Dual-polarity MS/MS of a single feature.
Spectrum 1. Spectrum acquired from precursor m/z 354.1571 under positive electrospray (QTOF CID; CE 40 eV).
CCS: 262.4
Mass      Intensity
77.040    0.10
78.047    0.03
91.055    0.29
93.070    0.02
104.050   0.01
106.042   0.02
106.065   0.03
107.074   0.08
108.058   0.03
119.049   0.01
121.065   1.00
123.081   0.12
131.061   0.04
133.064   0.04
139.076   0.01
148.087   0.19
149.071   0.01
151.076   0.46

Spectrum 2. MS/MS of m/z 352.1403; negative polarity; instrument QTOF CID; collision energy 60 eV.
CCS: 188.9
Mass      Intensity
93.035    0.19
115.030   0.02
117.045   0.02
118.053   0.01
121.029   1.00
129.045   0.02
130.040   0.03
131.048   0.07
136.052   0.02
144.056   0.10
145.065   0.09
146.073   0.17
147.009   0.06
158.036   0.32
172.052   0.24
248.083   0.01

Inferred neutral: 353.1498 from 354.1571 as [M+H]+; 353.1476 from 352.1403 as [M-H]-
Q: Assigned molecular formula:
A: C18H19N5O3
Q: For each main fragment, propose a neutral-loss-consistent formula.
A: from the [M-H]- precursor, 145.065 C10H9O-; 144.056 C8H6N3-; 131.048 C9H7O-; 121.029 C7H5O2-; 93.035 C6H5O-
Q: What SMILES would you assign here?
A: COc1ccc(OC)c(CC(=O)Nc2ccc(C)c(-n3cnnn3)c2)c1
Q: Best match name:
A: 2-(2,5-dimethoxyphenyl)-N-[4-methyl-3-(1H-1,2,3,4-tetrazol-1-yl)phenyl]acetamide
